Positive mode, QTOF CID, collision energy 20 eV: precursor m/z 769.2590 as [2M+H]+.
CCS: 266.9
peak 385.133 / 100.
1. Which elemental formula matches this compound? C19H20N4O3S
2. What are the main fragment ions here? 385.133 C19H21N4O3S+
